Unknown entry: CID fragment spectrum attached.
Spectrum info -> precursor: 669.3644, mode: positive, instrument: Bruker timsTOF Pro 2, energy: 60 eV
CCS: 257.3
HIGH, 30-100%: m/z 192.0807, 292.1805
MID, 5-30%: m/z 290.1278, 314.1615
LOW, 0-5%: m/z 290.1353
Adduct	[2M+H]+
Formula	C20H22N4O
Smiles	N#Cc1ccccc1-c1ccc(CN2CCCN(C(N)=O)CC2)cc1
